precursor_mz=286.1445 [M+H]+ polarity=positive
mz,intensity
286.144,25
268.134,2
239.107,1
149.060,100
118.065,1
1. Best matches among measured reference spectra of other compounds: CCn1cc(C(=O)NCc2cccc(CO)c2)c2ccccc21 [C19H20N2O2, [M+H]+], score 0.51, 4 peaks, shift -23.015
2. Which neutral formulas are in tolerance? C17H19NO3 (+2.6 ppm), C11H21F2NO5 (-5.5 ppm), C8H24N5O2PS (-5.6 ppm), C12H25F2NS2 (-8.5 ppm); 23 CHNOPSFCl formulas within 10 ppm
3. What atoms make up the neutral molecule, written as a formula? C17H19NO3
4. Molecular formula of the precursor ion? C17H20NO3+
5. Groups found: alcohol, secondary amine, benzene ring
6. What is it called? [2-({[(2,3-dihydro-1,4-benzodioxin-5-yl)methyl]amino}methyl)phenyl]methanol
7. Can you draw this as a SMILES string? C(O)c1ccccc1CNCc1cccc2c1OCCO2
8. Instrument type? Bruker timsTOF Pro 2
9. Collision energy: 20 eV
10. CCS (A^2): 165.6
